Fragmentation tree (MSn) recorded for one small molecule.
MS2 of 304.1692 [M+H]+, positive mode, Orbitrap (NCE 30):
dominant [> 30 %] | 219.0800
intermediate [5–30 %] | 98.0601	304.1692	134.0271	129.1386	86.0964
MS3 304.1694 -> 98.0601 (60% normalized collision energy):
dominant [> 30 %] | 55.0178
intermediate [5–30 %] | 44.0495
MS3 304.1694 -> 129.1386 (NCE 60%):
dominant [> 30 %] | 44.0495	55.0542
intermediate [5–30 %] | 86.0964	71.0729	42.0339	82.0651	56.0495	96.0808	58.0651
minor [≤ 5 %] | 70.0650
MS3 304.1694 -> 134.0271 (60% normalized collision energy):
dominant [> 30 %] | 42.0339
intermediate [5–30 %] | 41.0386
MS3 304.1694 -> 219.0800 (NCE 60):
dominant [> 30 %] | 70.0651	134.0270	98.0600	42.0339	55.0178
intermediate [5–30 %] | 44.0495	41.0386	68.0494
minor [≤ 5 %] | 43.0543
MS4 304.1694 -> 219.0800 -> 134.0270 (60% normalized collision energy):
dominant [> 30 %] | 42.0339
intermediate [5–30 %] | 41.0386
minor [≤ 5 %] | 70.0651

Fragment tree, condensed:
C13H26N3O3S+ -(C8H18N2O2S)-> C5H8NO+
C13H26N3O3S+ -(C6H9NO3S)-> C7H17N2+
C13H26N3O3S+ -(C9H18N2O)-> C4H8NO2S+
C13H26N3O3S+ -(C5H11N)-> C8H15N2O3S+ -(C4H7NO)-> C4H8NO2S+
Candidate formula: C13H25N3O3S. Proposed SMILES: CN1CCN(C(=O)CCN2CCCS2(=O)=O)C(C)(C)C1.
